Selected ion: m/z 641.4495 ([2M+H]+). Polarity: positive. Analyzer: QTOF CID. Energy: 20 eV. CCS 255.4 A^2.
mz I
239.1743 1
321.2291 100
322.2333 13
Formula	C17H28N4O2
Fragments	321.2291 C17H29N4O2+
Groups	methoxy, urea, pyrrolidine, imidazole
Smiles	COC1CCCCC1NC(=O)N1CCCC1Cn1ccnc1C
Name	N-[(1S,2S)-2-methoxycyclohexyl]-2-[(2-methyl-1H-imidazol-1-yl)methyl]pyrrolidine-1-carboxamide
